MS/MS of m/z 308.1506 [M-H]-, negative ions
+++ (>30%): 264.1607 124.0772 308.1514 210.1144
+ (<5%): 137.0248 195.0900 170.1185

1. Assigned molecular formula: C16H23NO5
2. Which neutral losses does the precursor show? CO2 (carbon dioxide) to 264.1607
3. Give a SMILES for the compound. Cc1oc(CN(C)C(=O)CCC2CCC(C)O2)cc1C(=O)O
4. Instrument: Bruker timsTOF Pro 2
5. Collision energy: 20 eV
6. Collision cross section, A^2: 179.2
